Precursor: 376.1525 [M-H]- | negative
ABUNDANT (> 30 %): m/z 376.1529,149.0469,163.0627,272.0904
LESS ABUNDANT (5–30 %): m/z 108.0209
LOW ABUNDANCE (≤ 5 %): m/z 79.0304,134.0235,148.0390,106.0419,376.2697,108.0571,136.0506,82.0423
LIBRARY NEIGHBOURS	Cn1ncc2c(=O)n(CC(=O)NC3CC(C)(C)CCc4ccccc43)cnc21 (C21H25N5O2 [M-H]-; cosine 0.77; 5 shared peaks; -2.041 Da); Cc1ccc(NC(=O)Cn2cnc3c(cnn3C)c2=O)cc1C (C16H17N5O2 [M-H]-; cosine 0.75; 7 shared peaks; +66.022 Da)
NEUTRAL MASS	377.1600
FORMULA	C19H19N7O2
FRAGMENTS	272.0904 C11H10N7O2-; 163.0627 C7H7N4O-; 149.0469 C6H5N4O-; 108.0209 C4H2N3O-; 79.0304 C4H3N2-
SMILES	O=C(Cn1cnc2c(cnn2C)c1=O)Nc1ccnn1CCc1ccccc1
INSTRUMENT	Bruker timsTOF Pro 2
COLLISION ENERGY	stepped 20/40/60 eV
CCS	187.3
